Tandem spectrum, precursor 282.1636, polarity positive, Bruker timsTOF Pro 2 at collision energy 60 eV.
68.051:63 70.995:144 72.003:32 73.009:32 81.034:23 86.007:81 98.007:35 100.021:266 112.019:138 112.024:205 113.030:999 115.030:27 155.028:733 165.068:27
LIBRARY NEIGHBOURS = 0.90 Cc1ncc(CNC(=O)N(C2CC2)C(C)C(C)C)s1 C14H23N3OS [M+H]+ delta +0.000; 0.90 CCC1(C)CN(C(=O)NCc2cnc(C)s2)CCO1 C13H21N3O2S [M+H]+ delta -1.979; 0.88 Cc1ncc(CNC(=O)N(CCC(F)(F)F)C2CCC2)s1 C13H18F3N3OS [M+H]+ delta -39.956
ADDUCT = [M+H-H2O]+
FORMULA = C14H25N3O2S
FRAGMENTS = 155.028 C6H7N2OS+; 113.030 C5H7NS+; 112.024 C5H6NS+; 100.021 C4H6NS+; 98.007 C4H4NS+; 86.007 C3H4NS+; 68.051 C4H6N+
SMILES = Cc1ncc(CNC(=O)NCC(C)(C)C(O)C(C)C)s1
